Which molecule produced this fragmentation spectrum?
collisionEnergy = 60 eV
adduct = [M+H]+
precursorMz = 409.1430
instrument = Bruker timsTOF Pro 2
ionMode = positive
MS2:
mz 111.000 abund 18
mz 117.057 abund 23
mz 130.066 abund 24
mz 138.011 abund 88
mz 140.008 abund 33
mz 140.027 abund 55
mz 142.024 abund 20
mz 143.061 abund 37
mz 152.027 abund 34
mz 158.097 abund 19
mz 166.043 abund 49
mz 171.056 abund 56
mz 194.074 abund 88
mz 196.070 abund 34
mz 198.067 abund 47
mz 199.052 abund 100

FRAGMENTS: 198.067 C11H8N3O+, 194.074 C11H13ClN+, 171.056 C10H7N2O+, 166.043 C9H9ClN+, 152.027 C8H7ClN+, 143.061 C9H7N2+, 140.027 C7H7ClN+, 138.011 C7H5ClN+
FORMULA: C22H21ClN4O2
RDBE: 14
GROUPS: amide; aniline nitrogen; benzene ring; pyridine; piperidine; aryl chloride
SMILES: O=C(NC1CCCN(c2ccccc2Cl)C1)c1ccc(-c2ccncc2)[nH]c1=O
